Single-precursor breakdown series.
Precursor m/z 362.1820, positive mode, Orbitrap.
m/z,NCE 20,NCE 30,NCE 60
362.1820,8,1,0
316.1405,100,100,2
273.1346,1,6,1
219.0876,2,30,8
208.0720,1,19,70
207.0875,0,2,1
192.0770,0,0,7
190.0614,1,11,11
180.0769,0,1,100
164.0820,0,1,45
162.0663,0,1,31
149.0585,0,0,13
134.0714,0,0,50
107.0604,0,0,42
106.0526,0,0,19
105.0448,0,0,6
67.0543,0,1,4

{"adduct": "[M+H]+", "fragments": "316.1405 C15H18N5O3+; 219.0876 C10H11N4O2+; 190.0614 C9H8N3O2+; 164.0820 C8H10N3O+; 162.0663 C8H8N3O+; 149.0585 C7H7N3O+; 134.0714 C7H8N3+; 107.0604 C6H7N2+", "formula": "C17H23N5O4", "smiles": "CCOC(=O)NC1CCN(C(=O)c2cc(C)nc3c2c(=O)[nH]n3C)CC1"}
